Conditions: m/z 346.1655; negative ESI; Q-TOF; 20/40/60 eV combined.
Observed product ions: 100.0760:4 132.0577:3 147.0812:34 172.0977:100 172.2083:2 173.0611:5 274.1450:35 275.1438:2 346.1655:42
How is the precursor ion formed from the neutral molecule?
[M-H]-
Identify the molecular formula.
C19H25NO5
Report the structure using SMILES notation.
c1cccc2c1OCCC2CC(=O)N(CCC(=O)O)C1CCOCC1
